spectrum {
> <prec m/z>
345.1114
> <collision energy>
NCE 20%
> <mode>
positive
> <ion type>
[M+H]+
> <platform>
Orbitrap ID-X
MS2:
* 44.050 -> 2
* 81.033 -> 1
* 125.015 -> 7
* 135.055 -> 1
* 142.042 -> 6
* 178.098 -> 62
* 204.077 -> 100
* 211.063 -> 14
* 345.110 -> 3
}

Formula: C17H17ClN4O2
Smiles: O=C(NCCn1cc(-c2ccoc2)cn1)NCc1ccc(Cl)cc1
